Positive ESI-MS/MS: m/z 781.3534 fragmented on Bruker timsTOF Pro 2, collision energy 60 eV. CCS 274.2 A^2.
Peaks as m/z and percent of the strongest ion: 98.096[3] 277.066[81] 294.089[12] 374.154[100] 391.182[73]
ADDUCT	[2M+H]+
FORMULA	C19H26N4O3S
RDBE	9
SMILES	Cc1nc2cc(C(=O)NC3CCCCC3N)ccc2n1C1CCS(=O)(=O)C1
